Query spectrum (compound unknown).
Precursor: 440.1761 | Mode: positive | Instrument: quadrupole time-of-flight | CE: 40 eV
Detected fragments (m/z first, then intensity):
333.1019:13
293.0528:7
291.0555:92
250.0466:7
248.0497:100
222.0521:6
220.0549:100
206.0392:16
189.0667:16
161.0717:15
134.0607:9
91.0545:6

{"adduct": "[M+H]+", "neutral_mass": "439.1678", "fragments": "333.1019 C15H17N4O3S+; 220.0549 C10H10N3OS+; 206.0392 C9H8N3OS+; 189.0667 C10H9N2O2+; 161.0717 C9H9N2O+; 134.0607 C8H8NO+; 91.0545 C7H7+", "diagnostic_ions": "91.0545 = benzyl/tropylium", "formula": "C22H25N5O3S", "name": "1-benzyl-3-(2-{[5-(4-methoxyphenyl)-4-(propan-2-yl)-4H-1,2,4-triazol-3-yl]sulfanyl}acetyl)urea", "smiles": "COc1ccc(-c2nnc(SCC(=O)NC(=O)NCc3ccccc3)n2C(C)C)cc1"}
